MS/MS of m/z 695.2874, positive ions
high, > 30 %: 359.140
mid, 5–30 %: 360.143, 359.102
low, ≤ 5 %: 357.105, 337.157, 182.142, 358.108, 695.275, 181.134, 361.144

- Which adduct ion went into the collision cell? [2M+Na]+
- State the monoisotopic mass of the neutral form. 336.1485
- Composition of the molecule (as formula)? C17H21FN2O4
- Write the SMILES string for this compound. COc1cccc(C(=O)N2CCC3OCCN(C(C)=O)C3C2)c1F
- Which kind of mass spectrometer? Bruker timsTOF Pro 2
- Energy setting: stepped 20/40/60 eV
- Collision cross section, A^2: 249.8
